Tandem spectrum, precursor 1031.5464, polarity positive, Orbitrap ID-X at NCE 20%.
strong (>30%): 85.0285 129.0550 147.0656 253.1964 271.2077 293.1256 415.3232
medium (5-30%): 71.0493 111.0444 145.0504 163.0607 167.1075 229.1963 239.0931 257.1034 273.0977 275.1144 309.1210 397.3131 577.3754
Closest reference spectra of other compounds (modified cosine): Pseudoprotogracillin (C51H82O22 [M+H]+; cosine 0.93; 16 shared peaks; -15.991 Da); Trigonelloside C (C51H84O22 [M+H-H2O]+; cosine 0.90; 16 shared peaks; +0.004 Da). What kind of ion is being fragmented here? [M+H]+. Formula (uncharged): C51H82O21. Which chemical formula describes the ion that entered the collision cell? C51H83O21+. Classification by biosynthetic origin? Terpenoids; Steroids. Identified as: Pseudoprotodioscin. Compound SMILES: CC1=C(CCC(C)COC2OC(CO)C(O)C(O)C2O)OC2CC3C4CC=C5CC(OC6OC(CO)C(OC7OC(C)C(O)C(O)C7O)C(O)C6OC6OC(C)C(O)C(O)C6O)CCC5(C)C4CCC3(C)C12. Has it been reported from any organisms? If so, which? Smilax china, Dioscorea panthaica, Smilax stans, among others.
